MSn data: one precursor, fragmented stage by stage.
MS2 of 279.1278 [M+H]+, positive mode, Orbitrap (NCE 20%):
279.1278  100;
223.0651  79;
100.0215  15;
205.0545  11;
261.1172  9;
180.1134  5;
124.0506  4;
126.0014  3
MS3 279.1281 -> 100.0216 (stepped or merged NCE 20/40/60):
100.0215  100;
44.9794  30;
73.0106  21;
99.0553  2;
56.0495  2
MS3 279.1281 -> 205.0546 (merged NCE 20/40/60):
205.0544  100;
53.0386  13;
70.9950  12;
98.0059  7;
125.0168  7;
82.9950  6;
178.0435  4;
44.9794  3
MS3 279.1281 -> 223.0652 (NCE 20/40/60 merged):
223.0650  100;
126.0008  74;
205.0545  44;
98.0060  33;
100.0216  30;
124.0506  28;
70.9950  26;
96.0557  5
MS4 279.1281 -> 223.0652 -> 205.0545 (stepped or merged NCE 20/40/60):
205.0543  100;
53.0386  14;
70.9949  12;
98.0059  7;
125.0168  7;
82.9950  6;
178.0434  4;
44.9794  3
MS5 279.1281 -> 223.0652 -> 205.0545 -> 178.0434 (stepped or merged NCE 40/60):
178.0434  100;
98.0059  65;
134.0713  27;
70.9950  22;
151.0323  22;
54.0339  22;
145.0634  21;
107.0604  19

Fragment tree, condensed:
C13H19N4OS+ -(C9H13N3O)-> C4H6NS+
C13H19N4OS+ -(C4H10O)-> C9H9N4S+
C13H19N4OS+ -(C4H8)-> C9H11N4OS+ -(H2O)-> C9H9N4S+ -(CHN)-> C8H8N3S+
FORMULA: C13H18N4OS
SMILES: CCC(C)n1nc(NC(=O)c2scnc2C)cc1C
